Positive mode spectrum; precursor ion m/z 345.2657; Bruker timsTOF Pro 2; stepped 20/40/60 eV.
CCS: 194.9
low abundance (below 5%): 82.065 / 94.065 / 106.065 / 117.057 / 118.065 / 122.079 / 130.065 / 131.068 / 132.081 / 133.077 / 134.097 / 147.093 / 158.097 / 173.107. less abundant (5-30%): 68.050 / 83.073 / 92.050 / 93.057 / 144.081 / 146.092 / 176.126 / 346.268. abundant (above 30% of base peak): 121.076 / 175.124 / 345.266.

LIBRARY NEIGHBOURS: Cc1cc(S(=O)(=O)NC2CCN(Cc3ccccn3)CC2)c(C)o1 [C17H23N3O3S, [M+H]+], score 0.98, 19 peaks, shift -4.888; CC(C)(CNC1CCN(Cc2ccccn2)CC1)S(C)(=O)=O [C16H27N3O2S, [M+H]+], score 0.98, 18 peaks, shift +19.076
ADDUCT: [M+H]+
NEUTRAL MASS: 344.2576
FORMULA: C20H32N4O
FRAGMENTS: 175.124 C11H15N2+; 121.076 C7H9N2+; 92.050 C6H6N+
SMILES: CC(C)(C)C1NC(=O)CCC1NC1CCN(Cc2ccccn2)CC1
NAME: (5R,6S)-6-tert-butyl-5-({1-[(pyridin-2-yl)methyl]piperidin-4-yl}amino)piperidin-2-one
